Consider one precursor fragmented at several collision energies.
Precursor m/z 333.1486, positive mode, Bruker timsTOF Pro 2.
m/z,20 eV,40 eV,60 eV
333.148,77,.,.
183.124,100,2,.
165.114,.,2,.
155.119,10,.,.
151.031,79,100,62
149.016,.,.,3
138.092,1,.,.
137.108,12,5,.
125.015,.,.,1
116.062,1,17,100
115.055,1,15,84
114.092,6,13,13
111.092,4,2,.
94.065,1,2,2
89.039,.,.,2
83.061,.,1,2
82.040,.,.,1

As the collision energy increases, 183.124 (C8H15N4O+) gives way to 116.062 (C9H8+) as the dominant ion.
{"adduct": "[M+H]+", "fragments": "183.124 C8H15N4O+, 151.031 C9H8Cl+, 116.062 C9H8+, 115.055 C9H7+, 114.092 C6H12NO+", "formula": "C17H21ClN4O", "smiles": "OC1CCN(Cc2cn(C3CCc4cc(Cl)ccc43)nn2)CC1"}
